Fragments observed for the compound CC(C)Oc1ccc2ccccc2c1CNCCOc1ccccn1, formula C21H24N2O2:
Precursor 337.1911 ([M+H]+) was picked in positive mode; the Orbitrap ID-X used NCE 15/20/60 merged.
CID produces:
128.062[4] "C10H8+",129.070[63] "C10H9+",157.065[86] "C11H9O+",199.112[100] "C14H15O+",337.189[3]
